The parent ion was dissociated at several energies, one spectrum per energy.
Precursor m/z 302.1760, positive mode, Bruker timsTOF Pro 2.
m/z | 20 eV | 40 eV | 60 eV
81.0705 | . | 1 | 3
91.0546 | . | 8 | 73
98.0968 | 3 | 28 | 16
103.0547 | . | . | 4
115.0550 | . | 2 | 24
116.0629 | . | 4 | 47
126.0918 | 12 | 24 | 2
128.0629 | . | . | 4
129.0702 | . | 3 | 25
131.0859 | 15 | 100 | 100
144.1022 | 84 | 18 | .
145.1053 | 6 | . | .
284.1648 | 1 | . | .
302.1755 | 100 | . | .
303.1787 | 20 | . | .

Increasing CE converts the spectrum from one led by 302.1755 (C18H24NO3+) to one led by 131.0859 (C10H11+).
1. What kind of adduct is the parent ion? [M+H]+
2. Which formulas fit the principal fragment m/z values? 144.1022 C7H14NO2+; 131.0859 C10H11+; 129.0702 C10H9+; 126.0918 C7H12NO+; 116.0629 C9H8+; 115.0550 C9H7+; 98.0968 C6H12N+; 91.0546 C7H7+
3. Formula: C18H23NO3
4. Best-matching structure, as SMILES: CC1CCC(C(=O)O)CN1C(=O)Cc1ccc2c(c1)CCC2
